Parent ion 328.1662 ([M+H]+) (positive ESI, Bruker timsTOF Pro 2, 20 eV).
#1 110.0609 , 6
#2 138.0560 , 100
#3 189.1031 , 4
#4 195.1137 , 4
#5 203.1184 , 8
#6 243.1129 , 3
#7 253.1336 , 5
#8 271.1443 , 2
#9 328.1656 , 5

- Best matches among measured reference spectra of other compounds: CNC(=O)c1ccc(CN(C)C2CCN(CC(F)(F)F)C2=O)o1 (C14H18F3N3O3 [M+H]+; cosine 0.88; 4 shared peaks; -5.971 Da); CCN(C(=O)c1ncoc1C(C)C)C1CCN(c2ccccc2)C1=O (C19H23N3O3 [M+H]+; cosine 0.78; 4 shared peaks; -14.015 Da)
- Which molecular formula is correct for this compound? C18H21N3O3
- Ion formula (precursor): C18H22N3O3+
- Tentative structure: CNC(=O)c1ccc(CN(C)C2CCN(c3ccccc3)C2=O)o1
